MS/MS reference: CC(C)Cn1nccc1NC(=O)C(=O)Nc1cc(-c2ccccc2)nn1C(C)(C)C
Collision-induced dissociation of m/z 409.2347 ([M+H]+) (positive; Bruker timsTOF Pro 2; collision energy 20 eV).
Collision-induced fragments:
[110.0352] 3 = C4H4N3O+
[160.0873] 27 = C9H10N3+
[166.0978] 55 = C8H12N3O+
[216.1499] 10 = C13H18N3+
[297.1095] 5 = C14H13N6O2+
[353.1725] 100 = C18H21N6O2+
[409.2352] 62 = C22H29N6O2+
